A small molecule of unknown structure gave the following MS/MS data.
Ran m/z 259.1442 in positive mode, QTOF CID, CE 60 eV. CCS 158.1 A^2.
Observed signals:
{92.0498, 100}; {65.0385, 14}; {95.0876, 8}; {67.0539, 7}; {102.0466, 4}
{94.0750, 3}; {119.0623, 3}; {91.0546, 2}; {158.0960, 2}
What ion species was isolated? [M+H-H2O]+
Formula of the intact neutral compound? C15H20N2O3
Canonical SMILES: Cc1cccc(C(=O)NC2(C)CCCCC2C(=O)O)n1
